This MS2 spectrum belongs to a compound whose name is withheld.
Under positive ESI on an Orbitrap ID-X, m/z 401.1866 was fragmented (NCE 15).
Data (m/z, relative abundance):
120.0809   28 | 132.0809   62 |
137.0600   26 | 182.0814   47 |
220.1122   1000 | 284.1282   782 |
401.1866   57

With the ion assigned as [M+H]+, the free molecule has mass 401.1866 - 1.0073 = 400.1793.
Even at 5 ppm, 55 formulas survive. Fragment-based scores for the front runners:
C22H25FN2O4 -1.3 ppm, 100%
C25H24N2O3 +1.6 ppm, 100%
C23H26F2N2S +2.1 ppm, 99%
C15H22F2N8O3 +2.6 ppm, 100%
Fragment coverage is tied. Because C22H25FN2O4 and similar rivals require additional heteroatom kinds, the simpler C25H24N2O3 is chosen (+1.6 ppm; RDBE 15).
Top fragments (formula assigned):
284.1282 C17H18NO3+, loss of C8H7N
220.1122 C16H14N+, loss of C9H11NO3
182.0814 C9H12NO3+, loss of C16H13N
132.0809 C9H10N+, loss of C16H15NO3
Structural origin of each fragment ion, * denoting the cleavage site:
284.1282 *C(CNC(=O)COc1ccccc1OC)c1ccccc1
220.1122 *CC(c1ccccc1)c1c[nH]c2ccccc12
182.0814 *NC(=O)COc1ccccc1OC
132.0809 *C(*)c1c[nH]c2ccccc12
The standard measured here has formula C25H24N2O3 and structure COc1ccccc1OCC(=O)NCC(c1ccccc1)c1c[nH]c2ccccc12.
